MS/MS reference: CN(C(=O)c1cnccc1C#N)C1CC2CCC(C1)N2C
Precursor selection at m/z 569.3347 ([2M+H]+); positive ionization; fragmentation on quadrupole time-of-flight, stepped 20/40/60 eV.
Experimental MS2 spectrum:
285.1703 (100), 254.1305 (7), 162.0680 (9), 124.1101 (3), 98.0955 (5), 93.0706 (3)
Ion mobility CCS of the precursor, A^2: 235.5
